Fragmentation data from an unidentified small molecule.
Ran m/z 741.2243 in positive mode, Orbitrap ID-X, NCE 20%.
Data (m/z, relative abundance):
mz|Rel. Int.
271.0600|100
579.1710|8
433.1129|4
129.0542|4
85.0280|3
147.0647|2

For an [M+H]+ ion, the uncharged species has mass 741.2243 - 1.0073 = 740.2170 Da.
Filtering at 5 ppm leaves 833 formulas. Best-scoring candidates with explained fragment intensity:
C43H33FN2O9 0.0 ppm, 100%
C39H29F5N6O4 0.0 ppm, 100%
C26H40N6O17S -0.1 ppm, 100%
C33H40O19 +0.9 ppm, 100%
Equal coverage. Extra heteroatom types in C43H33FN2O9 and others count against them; C33H40O19 stands (+0.9 ppm, RDBE 14).
Fragment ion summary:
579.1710 C27H31O14+, loss of an anhydrohexose (C6H10O5)
433.1129 C21H21O10+, loss of C12H20O9
271.0600 C15H11O5+, loss of C18H30O14
129.0542 C6H9O3+, loss of C27H32O16
85.0280 C4H5O2+, loss of C29H36O17
Candidate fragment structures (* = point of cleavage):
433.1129 *OCC1OC(Oc2cc(O)c3c(=O)cc(-c4ccc(O)cc4)oc3c2)C(O*)C(O)C1O
271.0600 *Oc1cc(O)c2c(=O)cc(-c3ccc(O)cc3)oc2c1
85.0280 *C(C)C(O)C(*)O
What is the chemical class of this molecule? Flavonoids
The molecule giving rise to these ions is CC1OC(OC2C(Oc3cc(O)c4c(=O)cc(-c5ccc(O)cc5)oc4c3)OC(COC3OC(CO)C(O)C(O)C3O)C(O)C2O)C(O)C(O)C1O (C33H40O19).
